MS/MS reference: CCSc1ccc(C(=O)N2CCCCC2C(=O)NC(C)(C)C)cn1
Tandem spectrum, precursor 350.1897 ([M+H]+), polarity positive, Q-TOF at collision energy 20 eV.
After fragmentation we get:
84.0820:4[C5H10N+] 166.0330:47[C8H8NOS+] 249.1062:92[C13H17N2OS+] 277.1011:100[C14H17N2O2S+] 350.1906:30[C18H28N3O2S+]
